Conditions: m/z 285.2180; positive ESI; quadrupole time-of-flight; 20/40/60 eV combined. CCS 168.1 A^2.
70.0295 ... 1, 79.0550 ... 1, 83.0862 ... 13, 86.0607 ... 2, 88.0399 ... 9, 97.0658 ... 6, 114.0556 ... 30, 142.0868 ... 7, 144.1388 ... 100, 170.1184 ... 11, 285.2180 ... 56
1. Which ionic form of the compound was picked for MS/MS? [M+H]+
2. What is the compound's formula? C15H28N2O3
3. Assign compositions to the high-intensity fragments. 144.1388 C8H18NO+; 114.0556 C5H8NO2+; 83.0862 C6H11+
4. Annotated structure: CC(C)CC1COCCN1C(=O)NCCC1CCCO1
